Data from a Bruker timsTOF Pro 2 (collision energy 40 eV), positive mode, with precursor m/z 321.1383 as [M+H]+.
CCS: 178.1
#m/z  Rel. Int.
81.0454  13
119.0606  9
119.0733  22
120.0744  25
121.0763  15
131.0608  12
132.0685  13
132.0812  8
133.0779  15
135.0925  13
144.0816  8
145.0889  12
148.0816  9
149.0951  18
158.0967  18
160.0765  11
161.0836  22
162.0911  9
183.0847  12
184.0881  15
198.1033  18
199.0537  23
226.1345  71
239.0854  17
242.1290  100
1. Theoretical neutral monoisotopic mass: 320.1307
2. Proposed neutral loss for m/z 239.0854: C4H6N2
3. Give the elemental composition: C15H20N4O2S
4. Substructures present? aniline nitrogen; sulfonamide; benzene ring; piperidine; pyrazole
5. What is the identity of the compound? N-methyl-4-[3-(1H-pyrazol-5-yl)piperidin-1-yl]benzene-1-sulfonamide
6. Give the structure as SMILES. CNS(=O)(=O)c1ccc(N2CCCC(c3ccn[nH]3)C2)cc1
